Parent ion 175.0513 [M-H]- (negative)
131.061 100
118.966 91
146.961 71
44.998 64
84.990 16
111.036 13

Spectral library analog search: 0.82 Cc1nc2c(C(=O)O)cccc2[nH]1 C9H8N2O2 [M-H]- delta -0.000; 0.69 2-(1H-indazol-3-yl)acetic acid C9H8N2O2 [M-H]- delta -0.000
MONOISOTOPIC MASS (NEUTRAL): 176.0586
What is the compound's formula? C9H8N2O2
MS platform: Orbitrap ID-X
Energy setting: 30% (normalized)
